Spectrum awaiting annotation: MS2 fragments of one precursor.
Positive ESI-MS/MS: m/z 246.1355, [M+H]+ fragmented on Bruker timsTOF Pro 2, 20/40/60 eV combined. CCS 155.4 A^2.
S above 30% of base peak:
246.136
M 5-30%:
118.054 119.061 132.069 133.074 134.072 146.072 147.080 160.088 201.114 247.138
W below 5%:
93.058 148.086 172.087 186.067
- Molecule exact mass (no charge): 245.1277
- Which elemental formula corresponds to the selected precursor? C12H16N5O+
- Note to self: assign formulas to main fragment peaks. 201.114 C11H13N4+; 160.088 C9H10N3+; 146.072 C8H8N3+
- Formula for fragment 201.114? C11H13N4+
- Precursor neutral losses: CH3NO (formamide (or NH3 + CO)) to 201.114
- Write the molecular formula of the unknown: C12H15N5O
- RDBE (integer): 8
- Groups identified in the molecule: amide, secondary amine, aniline nitrogen, nitrile, pyridine, piperazine
- Compound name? 4-(5-cyano-2-methylpyridin-4-yl)piperazine-2-carboxamide
- Predicted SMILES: Cc1cc(N2CCNC(C(N)=O)C2)c(C#N)cn1
